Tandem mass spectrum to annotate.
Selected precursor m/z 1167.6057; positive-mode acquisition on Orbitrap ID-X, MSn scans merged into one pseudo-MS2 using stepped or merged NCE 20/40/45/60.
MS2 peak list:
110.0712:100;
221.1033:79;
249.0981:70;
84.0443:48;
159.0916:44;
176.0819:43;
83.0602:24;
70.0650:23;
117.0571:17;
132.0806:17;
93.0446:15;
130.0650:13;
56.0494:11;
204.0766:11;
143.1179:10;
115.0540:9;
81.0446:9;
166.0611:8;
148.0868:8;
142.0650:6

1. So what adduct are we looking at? [M+H]+
2. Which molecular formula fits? C56H78N16O12
3. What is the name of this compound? Alarelin
4. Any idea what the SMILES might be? CCNC(=O)C1CCCN1C(=O)C(CCCN=C(N)N)NC(=O)C(CC(C)C)NC(=O)C(C)NC(=O)C(Cc1ccc(O)cc1)NC(=O)C(CO)NC(=O)C(Cc1c[nH]c2ccccc12)NC(=O)C(Cc1cnc[nH]1)NC(=O)C1CCC(=O)N1
